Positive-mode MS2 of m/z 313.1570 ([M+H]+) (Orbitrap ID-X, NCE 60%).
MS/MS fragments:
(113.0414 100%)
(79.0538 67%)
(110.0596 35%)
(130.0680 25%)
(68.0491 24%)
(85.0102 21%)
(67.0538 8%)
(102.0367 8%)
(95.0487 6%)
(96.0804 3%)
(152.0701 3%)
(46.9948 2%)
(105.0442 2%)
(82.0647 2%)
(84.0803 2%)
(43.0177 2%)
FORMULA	C15H24N2O3S
SMILES	O(C)C1(CNC(=O)CCc2c(C)noc2C)CCSCC1
NAME	3-(3,5-Dimethyl-1,2-oxazol-4-yl)-N-[(4-methoxythian-4-yl)methyl]propanamide
